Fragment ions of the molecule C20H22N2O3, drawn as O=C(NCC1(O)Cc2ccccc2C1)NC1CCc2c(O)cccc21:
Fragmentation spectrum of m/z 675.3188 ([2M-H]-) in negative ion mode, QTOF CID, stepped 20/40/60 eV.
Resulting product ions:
**s >30%** 337.157 [C20H21N2O3-]
**m 5-30%** 162.093 [C10H12NO-]	191.083 [C10H11N2O2-]	231.079 [C12H11N2O3-]	319.146 [C20H19N2O2-]
**w <5%** 131.050 [C9H7O-]	148.076 [C9H10NO-]	174.056 [C10H8NO2-]
